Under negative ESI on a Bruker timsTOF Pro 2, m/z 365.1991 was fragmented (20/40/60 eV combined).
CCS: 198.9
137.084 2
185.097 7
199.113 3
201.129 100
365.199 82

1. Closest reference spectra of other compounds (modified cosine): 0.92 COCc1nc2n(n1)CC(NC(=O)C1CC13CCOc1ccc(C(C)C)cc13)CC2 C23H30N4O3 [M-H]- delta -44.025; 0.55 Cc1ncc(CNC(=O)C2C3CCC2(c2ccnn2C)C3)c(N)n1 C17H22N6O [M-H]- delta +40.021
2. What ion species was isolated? [M-H]-
3. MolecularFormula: C21H26N4O2
4. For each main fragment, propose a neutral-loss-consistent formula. 201.129 C14H17O-, 185.097 C13H13O-
5. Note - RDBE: 11
6. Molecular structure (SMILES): C1C(C(=O)NC2CCc3ncnn3C2)C12CCOc1ccc(C(C)C)cc12
